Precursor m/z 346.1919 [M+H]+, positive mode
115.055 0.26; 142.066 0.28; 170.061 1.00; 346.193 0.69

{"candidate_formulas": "C22H23N3O (+1.5 ppm), C12H29F2N5S2 (+4.0 ppm), C17H23F4N3 (+5.3 ppm), C9H25F2N9OS (-7.1 ppm); 37 CHNOPSFCl formulas within 10 ppm", "formula": "C22H23N3O", "fragments": "170.061 C11H8NO+; 142.066 C10H8N+; 115.055 C9H7+", "smiles": "Cc1ccc2cccc(C(=O)N3CCC(Cc4ccccn4)CC3)c2n1", "instrument": "Bruker timsTOF Pro 2", "collision_energy": "stepped 20/40/60 eV", "ccs": "188.6"}
